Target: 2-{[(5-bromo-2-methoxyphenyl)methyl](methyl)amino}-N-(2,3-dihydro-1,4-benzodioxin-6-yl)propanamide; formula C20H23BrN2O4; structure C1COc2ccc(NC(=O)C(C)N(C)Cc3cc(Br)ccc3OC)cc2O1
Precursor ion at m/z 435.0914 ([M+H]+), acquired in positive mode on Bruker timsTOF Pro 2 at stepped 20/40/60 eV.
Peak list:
89.038 81
90.046 215
91.054 95
92.062 157
120.057 88
164.070 74
168.965 670
196.970 24
198.976 999
256.033 321
350.039 62
435.092 492
